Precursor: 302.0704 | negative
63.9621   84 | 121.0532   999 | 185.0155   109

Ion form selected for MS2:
[M-H]-
Neutral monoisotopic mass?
303.0777
Candidate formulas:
C12H17NO6S (+0.1 ppm), C14H14N3O3P (+1.3 ppm), C12H18Cl2F3N (+2.8 ppm), C11H12F3N5S (+3.7 ppm); 22 CHNOPSFCl formulas within 5 ppm
Neutral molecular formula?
C12H17NO6S
Any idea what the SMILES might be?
Cc1cc(S(=O)(=O)NOCC(=O)O)ccc1OC(C)C
MS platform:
Orbitrap ID-X
CE:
60% (normalized)
